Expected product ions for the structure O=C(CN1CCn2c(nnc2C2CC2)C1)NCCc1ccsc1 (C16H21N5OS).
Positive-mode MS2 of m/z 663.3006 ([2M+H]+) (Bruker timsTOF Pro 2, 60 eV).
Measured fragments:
data = {332.154: (100, "C16H22N5OS+"), 118.066: 24, 164.105: 19, 160.076: 19, 151.098: (11, "C7H11N4+"), 177.114: (11, "C9H13N4+"), 163.099: (9, "C8H11N4+"), 154.070: 4, 111.027: (4, "C6H7S+")}
